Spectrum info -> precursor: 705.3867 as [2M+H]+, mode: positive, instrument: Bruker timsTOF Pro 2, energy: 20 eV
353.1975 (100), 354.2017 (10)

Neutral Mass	352.1899
Formula	C20H24N4O2
Precursor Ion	C40H49N8O4+
